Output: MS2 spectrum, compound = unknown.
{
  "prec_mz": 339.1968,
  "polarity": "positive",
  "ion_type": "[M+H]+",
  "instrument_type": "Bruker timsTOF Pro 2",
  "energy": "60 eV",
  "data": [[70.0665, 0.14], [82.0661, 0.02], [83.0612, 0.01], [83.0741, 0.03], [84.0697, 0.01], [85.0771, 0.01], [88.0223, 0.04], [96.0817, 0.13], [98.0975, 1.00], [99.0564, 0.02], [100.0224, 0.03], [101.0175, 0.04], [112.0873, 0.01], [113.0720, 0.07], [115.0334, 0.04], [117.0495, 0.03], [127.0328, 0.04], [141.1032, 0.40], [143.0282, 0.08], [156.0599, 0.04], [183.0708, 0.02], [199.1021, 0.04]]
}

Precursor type [M+H]+; M(neutral) = 339.1968 - 1.0073 = 338.1895 Da.
My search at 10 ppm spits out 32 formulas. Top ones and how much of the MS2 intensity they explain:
C12H27FN6O2S -1.5 ppm, 100%
C15H26N6OS +1.9 ppm, 100%
C13H31N4O2PS -3.0 ppm, 100%
Coverage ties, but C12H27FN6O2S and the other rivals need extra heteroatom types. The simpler C15H26N6OS is right (+1.9 ppm; RDBE 6).
How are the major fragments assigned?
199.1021 C8H15N4S+, loss of C7H12N2O
141.1032 C7H13N2O+, loss of C8H14N4S
127.0328 C5H7N2S+, loss of C10H20N4O
115.0334 C4H7N2S+, loss of C11H20N4O
113.0720 C5H9N2O+, loss of C10H18N4S
101.0175 C3H5N2S+, loss of C12H22N4O
98.0975 C6H12N+, loss of C9H15N5OS
96.0817 C6H10N+, loss of C9H17N5OS
70.0665 C4H8N+, loss of C11H19N5OS
Substructures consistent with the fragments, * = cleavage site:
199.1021 *N1CCN(c2nc(CC)ns2)CC1
141.1032 *C(=O)NC1CCN(C)CC1
115.0334 *c1nc(CC)ns1
113.0720 *C(=O)N1CCN(*)CC1
Confirmed: c1(CC)nsc(N2CCN(C(=O)NC3CCN(C)CC3)CC2)n1 (C15H26N6OS).
